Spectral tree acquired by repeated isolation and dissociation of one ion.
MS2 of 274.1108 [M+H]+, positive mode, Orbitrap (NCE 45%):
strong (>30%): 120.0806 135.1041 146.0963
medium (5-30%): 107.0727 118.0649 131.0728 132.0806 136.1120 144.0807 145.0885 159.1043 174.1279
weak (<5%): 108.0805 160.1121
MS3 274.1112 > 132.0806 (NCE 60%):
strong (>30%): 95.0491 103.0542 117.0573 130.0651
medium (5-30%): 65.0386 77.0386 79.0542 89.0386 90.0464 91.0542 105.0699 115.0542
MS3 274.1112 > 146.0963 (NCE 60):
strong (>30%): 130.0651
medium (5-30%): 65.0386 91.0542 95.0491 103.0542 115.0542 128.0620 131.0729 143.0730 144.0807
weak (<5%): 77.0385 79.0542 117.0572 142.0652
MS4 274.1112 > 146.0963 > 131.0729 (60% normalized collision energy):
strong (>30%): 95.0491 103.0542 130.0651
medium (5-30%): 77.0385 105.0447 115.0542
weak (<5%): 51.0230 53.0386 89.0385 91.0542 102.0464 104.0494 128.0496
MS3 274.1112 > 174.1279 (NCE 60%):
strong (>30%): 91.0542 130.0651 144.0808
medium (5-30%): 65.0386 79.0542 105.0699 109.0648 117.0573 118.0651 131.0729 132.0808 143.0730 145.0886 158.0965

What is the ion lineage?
C12H20NO4S+ -(C3H10O4S)-> C9H10N+
C12H20NO4S+ -(C2H8O4S)-> C10H12N+ -(CH3)-> C9H9N+
C12H20NO4S+ -(H4O4S)-> C12H16N+
formula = C12H19NO4S
smiles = CCN(CC(O)CS(=O)(=O)O)c1cccc(C)c1
